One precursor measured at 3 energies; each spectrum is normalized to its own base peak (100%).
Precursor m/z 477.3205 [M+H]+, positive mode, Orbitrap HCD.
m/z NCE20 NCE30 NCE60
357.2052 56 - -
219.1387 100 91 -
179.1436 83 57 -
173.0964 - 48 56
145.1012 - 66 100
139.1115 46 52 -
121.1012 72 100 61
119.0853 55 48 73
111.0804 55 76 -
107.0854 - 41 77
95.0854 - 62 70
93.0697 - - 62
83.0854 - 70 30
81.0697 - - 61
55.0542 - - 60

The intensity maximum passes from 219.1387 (C14H19O2+) at low energy to 145.1012 (C11H13+) at high energy.
Major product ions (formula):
357.2052 C22H29O4+; 219.1387 C14H19O2+; 179.1436 C12H19O+; 173.0964 C12H13O+; 145.1012 C11H13+; 139.1115 C9H15O+; 121.1012 C9H13+; 119.0853 C9H11+
Neutral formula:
C28H44O6
Library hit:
Ergosta-7,24(28)-dien-6-one, 2,3,14,20,22-pentahydroxy-, (2beta,3beta,5beta,22R)-
Resolved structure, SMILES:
C=C(CC(O)C(C)(O)C1CCC2(O)C3=CC(=O)C4CC(O)C(O)CC4(C)C3CCC12C)C(C)C
